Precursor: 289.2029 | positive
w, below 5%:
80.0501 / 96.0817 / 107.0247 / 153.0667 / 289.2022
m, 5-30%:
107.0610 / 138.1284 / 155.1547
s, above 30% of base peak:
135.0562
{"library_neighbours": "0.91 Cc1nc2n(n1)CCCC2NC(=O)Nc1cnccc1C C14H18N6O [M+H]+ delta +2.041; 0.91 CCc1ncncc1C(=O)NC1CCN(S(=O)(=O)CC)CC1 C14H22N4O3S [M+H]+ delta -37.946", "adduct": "[M+H]+", "neutral_mass": "288.1950", "formula": "C16H24N4O", "fragments": "155.1547 C9H19N2+, 138.1284 C9H16N+, 135.0562 C7H7N2O+, 107.0610 C6H7N2+, 107.0247 C5H3N2O+, 80.0501 C5H6N+", "smiles": "CC1CC2(CCNCC2)CN1C(=O)c1c[nH]c(C2CC2)n1", "instrument": "Bruker timsTOF Pro 2", "collision_energy": "40 eV", "ccs": "174.6"}
